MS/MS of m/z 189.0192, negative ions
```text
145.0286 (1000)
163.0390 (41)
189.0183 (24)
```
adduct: [M-H]-
neutral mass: 190.0266
formula: C10H6O4
precursor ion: C10H5O4-
rdbe: 8
smiles: O=C(O)c1cc(=O)c2ccccc2o1
name: chromocarb
instrument: Orbitrap ID-X
collision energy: NCE 20%
